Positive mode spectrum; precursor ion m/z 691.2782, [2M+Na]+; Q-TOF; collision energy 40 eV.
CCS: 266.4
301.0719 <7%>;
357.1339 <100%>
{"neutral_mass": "334.1441", "formula": "C16H19FN4O3", "precursor_ion": "C32H38F2N8NaO6+", "rdbe": "9"}
